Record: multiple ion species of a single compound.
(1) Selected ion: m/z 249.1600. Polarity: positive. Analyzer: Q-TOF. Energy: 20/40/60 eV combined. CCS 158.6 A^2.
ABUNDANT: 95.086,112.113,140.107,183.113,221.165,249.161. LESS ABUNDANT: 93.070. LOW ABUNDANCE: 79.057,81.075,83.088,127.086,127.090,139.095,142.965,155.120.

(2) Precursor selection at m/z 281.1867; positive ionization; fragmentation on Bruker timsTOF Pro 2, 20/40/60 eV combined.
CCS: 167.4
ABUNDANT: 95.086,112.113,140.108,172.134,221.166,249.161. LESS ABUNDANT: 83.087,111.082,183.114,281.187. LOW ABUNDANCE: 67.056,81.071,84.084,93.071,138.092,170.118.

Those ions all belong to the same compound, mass 280.1789 from 249.1600 as [M+H-CH3OH]+, 280.1794 from 281.1867 as [M+H]+.
Question: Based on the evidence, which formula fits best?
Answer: C15H24N2O3
Question: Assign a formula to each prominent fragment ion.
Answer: from the [M+H]+ precursor, 249.161 C14H21N2O2+, 221.166 C13H21N2O+, 172.134 C9H18NO2+, 112.113 C7H14N+, 95.086 C7H11+
Question: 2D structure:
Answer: O=C(NCC1(C(=O)OC)CCCCC1)NC1CC=CC1
